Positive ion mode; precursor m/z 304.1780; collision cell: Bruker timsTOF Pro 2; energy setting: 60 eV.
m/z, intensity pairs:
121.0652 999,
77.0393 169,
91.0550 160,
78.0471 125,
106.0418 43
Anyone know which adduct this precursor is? [M+H]+
Provide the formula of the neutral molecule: C15H21N5O2
Compound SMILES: COc1ccc(CC(=O)N(Cc2nnn[nH]2)CC(C)C)cc1
